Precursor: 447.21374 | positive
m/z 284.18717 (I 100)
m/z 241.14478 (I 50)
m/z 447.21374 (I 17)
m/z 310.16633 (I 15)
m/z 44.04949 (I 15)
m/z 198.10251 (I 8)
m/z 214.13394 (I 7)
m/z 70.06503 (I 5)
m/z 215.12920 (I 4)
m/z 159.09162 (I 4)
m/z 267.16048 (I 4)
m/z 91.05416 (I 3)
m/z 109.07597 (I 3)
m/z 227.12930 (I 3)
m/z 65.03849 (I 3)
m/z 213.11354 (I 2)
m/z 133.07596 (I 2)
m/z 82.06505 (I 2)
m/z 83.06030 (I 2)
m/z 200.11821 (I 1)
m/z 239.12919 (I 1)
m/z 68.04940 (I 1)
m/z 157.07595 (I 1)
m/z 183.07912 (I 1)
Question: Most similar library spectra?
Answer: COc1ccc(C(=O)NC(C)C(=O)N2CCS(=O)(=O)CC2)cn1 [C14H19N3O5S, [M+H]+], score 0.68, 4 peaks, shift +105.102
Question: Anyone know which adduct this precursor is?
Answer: [M+H]+
Question: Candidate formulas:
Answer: C24H26N6O3 (-0.4 ppm), C21H32F6OS (-3.0 ppm), C14H27ClF4N10 (+4.4 ppm); 84 CHNOPSFCl formulas within 5 ppm
Question: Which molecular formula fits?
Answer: C24H26N6O3
Question: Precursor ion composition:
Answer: C24H27N6O3+
Question: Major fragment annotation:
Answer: 310.16633 C17H20N5O+, 284.18717 C16H22N5+, 241.14478 C14H17N4+
Question: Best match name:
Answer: N-(2H-1,3-BENZODIOXOL-5-YL)-4-{6-METHYL-2-[(4-METHYLPHENYL)AMINO]PYRIMIDIN-4-YL}PIPERAZINE-1-CARBOXAMIDE
Question: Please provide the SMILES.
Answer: Cc1ccc(Nc2nc(C)cc(N3CCN(C(=O)Nc4ccc5c(c4)OCO5)CC3)n2)cc1
Question: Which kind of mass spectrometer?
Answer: Orbitrap ID-X, MSn scans merged into one pseudo-MS2
Question: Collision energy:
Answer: stepped or merged NCE 20/40/45/60
